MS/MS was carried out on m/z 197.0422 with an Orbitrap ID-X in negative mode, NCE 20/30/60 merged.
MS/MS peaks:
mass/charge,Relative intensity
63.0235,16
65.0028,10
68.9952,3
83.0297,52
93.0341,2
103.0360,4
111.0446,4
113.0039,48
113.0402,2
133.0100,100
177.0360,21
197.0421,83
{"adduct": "[M-H]-", "formula": "C7H9F3O3", "smiles": "CC1OCC(C(F)(F)F)C1C(=O)O"}
